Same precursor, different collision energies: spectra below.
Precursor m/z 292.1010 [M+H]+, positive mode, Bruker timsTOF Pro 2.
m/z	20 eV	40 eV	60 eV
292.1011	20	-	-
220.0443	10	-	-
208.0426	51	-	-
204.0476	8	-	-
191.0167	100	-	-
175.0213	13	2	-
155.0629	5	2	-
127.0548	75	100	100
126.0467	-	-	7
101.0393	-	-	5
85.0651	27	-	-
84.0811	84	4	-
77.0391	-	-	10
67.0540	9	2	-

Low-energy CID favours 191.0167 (C10H7O2S+), whereas high-energy CID favours 127.0548 (C10H7+).
FRAGMENTS: 208.0426 C10H10NO2S+, 191.0167 C10H7O2S+, 175.0213 C10H7OS+, 127.0548 C10H7+, 85.0651 C5H9O+, 84.0811 C5H10N+, 77.0391 C6H5+
FORMULA: C15H17NO3S
SMILES: C1CCC(CNS(=O)(=O)c2ccc3ccccc3c2)O1
